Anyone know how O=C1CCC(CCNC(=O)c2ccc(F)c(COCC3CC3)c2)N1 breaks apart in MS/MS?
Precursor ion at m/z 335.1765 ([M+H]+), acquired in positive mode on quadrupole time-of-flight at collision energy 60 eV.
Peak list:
107.030|100  109.045|94  153.036|52  137.041|49  83.030|18
82.066|16  110.061|8  152.051|6  81.014|3  125.041|3
146.055|3
Collision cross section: 185.2
